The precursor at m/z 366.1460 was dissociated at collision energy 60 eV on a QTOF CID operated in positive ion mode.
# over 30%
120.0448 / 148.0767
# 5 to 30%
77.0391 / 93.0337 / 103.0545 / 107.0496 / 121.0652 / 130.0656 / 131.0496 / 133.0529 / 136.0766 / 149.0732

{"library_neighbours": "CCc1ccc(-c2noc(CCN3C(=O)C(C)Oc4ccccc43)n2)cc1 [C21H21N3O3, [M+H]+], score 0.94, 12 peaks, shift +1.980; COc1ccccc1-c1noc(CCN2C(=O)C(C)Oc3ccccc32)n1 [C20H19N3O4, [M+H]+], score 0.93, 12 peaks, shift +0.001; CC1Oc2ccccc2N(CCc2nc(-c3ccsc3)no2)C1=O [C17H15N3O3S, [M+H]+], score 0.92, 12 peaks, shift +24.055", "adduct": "[M+H]+", "neutral_mass": "365.1376", "candidate_formulas": "C18H24NO5P (-1.3 ppm), C20H19N3O4 (+3.2 ppm), C10H20F5N7S (-9.3 ppm); 86 CHNOPSFCl formulas within 10 ppm", "formula": "C20H19N3O4", "fragments": "149.0732 C8H9N2O+, 148.0767 C9H10NO+, 120.0448 C7H6NO+", "smiles": "COc1cccc(-c2noc(CCN3C(=O)C(C)Oc4ccccc43)n2)c1"}
